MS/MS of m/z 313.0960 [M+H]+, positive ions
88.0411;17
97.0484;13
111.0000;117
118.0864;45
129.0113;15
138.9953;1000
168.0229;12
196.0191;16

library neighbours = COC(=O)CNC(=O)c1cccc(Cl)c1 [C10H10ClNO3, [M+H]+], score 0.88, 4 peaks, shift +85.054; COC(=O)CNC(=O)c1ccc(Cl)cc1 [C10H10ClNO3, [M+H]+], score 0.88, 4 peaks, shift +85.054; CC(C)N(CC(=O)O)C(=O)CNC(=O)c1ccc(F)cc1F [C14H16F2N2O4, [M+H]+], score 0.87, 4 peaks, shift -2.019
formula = C14H17ClN2O4
fragments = 138.9953 C7H4ClO+; 118.0864 C5H12NO2+; 111.0000 C6H4Cl+
groups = carboxylic acid; amide; benzene ring; aryl chloride
smiles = N(CC(=O)O)(C(=O)CNC(=O)c1cccc(Cl)c1)C(C)C
instrument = Bruker timsTOF Pro 2
collision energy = 40 eV
ccs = 236.8
